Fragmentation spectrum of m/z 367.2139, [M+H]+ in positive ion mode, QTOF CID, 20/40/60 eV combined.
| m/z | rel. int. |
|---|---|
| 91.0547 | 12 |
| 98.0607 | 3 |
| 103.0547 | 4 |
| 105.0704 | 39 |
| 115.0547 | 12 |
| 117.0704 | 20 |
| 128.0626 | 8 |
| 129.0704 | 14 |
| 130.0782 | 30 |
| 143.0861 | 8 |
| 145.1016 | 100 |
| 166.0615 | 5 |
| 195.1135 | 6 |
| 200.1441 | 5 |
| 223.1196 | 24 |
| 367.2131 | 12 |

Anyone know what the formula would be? C21H26N4O2
Enter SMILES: Cc1ccccc1C1CC(N(C(=O)c2cn(C3CCOC3)nn2)C2CC2)C1
